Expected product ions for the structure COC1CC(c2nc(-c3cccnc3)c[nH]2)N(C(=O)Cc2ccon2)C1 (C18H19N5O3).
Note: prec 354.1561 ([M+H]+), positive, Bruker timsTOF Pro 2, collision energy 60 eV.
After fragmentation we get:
intense (above 30% of base peak): 196.0876. moderate (5-30%): 82.0293, 92.0500, 118.0549, 119.0613, 146.0723, 168.0688, 169.0770, 172.0880, 183.0802, 184.0874, 194.0718, 195.0794. faint (below 5%): 78.0341, 96.0452, 155.0610, 156.0693, 165.0667, 179.0612, 200.0827.
Collision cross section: 178.5
